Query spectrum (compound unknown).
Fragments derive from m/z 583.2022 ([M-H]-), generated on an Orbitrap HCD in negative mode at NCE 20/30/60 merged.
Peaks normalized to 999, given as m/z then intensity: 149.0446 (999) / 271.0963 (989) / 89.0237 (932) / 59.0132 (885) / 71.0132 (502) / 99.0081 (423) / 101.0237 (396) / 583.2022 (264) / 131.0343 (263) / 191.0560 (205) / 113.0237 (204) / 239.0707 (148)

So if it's [M-H]-, the molecule itself is 583.2022 + 1.0073 = 584.2095 Da.
How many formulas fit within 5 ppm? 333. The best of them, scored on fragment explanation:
C32H38ClO6P 0.0 ppm, 100%
C26H31F3N4O8 +0.1 ppm, 100%
C32H32N4O5S +0.2 ppm, 100%
C24H33F5N4O5S +0.5 ppm, 100%
C27H36O14 -1.8 ppm, 100%
Fragment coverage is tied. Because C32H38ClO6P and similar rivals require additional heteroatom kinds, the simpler C27H36O14 is chosen (-1.8 ppm; RDBE 10).
Diagnostic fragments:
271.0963 C16H15O4-, loss of C11H20O10
149.0446 C5H9O5-, loss of C22H26O9
101.0237 C4H5O3-, loss of C23H30O11
99.0081 C4H3O3-, loss of C23H32O11
89.0237 C3H5O3-, loss of C24H30O11
71.0132 C3H3O2-, loss of C24H32O12
59.0132 C2H3O2-, loss of C25H32O12; acetate or sugar cross-ring ion
Structure: COc1c2c(cc3oc(C)cc(=O)c13)OC(C(C)(C)OC1OC(COC3OCC(O)(CO)C3O)C(O)C(O)C1O)C2 (C27H36O14).
Compound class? Organoheterocyclic compounds > Benzopyrans
